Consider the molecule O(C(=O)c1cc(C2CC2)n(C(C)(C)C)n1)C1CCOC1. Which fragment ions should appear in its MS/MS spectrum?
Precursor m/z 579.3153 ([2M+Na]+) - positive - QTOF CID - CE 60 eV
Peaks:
[<175.0484, 212> C7H8N2NaO2+; <231.1106, 307> C11H16N2NaO2+; <245.0921, 42> C13H13N2O3+; <301.1532, 999> C15H22N2NaO3+]
